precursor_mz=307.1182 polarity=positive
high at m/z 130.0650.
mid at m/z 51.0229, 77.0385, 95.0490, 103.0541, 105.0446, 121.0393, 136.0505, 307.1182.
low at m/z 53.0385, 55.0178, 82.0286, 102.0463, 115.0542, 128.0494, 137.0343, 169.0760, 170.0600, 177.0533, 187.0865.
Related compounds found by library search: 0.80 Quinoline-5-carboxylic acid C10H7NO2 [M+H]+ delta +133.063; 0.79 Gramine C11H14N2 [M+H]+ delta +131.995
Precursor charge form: [M+H]+
Formulas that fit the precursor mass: C11H21F3O4S (-1.1 ppm), C17H14N4O2 (-2.5 ppm), C10H19F4N2O2P (-3.6 ppm), C10H14N10S (-4.7 ppm); 23 CHNOPSFCl formulas within 5 ppm
Neutral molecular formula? C17H14N4O2
Fragment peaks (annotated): 136.0505 C6H6N3O+, 130.0650 C9H8N+, 77.0385 C6H5+
RDB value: 13
Compound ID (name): 5-{5-[2-(1H-INDOL-3-YL)ETHYL]-1,2,4-OXADIAZOL-3-YL}-1,2-DIHYDROPYRIDIN-2-ONE
Structure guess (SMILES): O=c1ccc(-c2noc(CCc3c[nH]c4ccccc34)n2)c[nH]1
Instrument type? Orbitrap ID-X, MSn scans merged into one pseudo-MS2
Energy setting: merged NCE 20/30/40/60
